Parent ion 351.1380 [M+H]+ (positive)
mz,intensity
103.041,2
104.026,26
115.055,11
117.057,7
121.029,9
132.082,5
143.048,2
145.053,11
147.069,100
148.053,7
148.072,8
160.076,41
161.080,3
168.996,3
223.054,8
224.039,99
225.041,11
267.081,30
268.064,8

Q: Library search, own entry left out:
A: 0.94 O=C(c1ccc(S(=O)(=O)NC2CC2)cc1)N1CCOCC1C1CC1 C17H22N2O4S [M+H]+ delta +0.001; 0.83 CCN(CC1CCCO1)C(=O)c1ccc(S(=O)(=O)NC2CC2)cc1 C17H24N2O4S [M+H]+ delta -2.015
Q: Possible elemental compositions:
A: C25H18O2 (+0.1 ppm), C17H22N2O4S (+2.0 ppm), C17H23ClN4S (-7.1 ppm); 81 CHNOPSFCl formulas within 10 ppm
Q: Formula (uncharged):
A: C17H22N2O4S
Q: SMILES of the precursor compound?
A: O=C(c1ccc(S(=O)(=O)NC2CC2)cc1)N1CCOCC12CCC2
Q: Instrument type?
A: Bruker timsTOF Pro 2
Q: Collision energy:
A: 40 eV
Q: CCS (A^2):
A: 186.9
